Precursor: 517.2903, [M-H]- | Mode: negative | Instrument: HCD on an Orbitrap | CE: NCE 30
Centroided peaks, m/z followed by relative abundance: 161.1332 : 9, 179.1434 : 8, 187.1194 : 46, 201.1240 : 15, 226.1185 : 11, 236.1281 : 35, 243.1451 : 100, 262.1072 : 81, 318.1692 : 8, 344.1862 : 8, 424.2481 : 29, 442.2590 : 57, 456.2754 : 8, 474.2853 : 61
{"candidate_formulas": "C21H47FN4O5S2 (+0.7 ppm), C24H46N4O4S2 (+2.9 ppm), C28H42N2O7 (-3.1 ppm), C23H39N10O2P (-3.7 ppm), C23H42N4O9 (+4.6 ppm); 89 CHNOPSFCl formulas within 5 ppm", "formula": "C28H42N2O7", "fragments": "474.2853 C27H40NO6-; 442.2590 C26H36NO5-; 424.2481 C26H34NO4-", "class": "Macrolactams", "smiles": "COC1CCC=C(C)C(=O)Nc2cc(O)cc(c2)CC(C)CC(OC)C(O)C(C)C=C(C)C1OC(N)=O"}
